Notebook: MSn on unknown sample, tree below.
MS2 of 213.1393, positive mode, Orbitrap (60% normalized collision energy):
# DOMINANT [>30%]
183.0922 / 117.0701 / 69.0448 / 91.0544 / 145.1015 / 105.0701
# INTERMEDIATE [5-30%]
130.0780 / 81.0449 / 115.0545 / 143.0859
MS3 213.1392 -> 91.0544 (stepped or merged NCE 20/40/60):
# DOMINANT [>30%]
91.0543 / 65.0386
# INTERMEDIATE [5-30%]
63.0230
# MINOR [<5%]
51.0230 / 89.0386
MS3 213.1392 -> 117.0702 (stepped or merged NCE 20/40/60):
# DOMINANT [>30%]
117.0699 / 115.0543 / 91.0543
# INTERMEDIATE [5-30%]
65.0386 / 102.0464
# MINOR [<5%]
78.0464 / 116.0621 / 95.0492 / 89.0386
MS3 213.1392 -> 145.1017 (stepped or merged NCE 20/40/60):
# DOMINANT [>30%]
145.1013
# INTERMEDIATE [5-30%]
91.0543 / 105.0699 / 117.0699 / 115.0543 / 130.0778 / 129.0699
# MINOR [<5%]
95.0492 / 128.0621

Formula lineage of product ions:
C14H17N2+ -(C7H10N2)-> C7H7+
C14H17N2+ -(C5H8N2)-> C9H9+
C14H17N2+ -(C3H4N2)-> C11H13+
Ion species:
[M+H]+
Neutral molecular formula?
C14H16N2
Proper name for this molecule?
Atipamezole
Connectivity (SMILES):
CCC1(c2cnc[nH]2)Cc2ccccc2C1
